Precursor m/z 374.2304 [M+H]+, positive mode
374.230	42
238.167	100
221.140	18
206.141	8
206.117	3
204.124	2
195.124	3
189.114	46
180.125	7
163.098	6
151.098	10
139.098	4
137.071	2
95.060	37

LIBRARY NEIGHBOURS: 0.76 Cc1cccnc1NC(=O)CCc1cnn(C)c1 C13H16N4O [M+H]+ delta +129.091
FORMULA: C18H27N7O2
SMILES: COC1CN(c2ccnc(N(C)C)n2)CC1NC(=O)CCc1cnn(C)c1
INSTRUMENT: Bruker timsTOF Pro 2
COLLISION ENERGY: 40 eV
CCS: 183.1
